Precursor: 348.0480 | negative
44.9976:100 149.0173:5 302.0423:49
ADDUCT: [M+HCOO]-
CANDIDATE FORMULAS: C14H13N3OS2 (-0.7 ppm), C9H5F4N7O (+2.1 ppm), C16H8F3NO2 (-3.0 ppm), C9H13F4N3S2 (+3.6 ppm); 28 CHNOPSFCl formulas within 5 ppm
FORMULA: C14H13N3OS2
FRAGMENTS: 302.0423 C14H12N3OS2-; 149.0173 C7H5N2S-
RDBE: 10
SMILES: O=C(NCCn1ccc(-c2ccsc2)n1)c1ccsc1
INSTRUMENT: Orbitrap ID-X
COLLISION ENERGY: NCE 15%
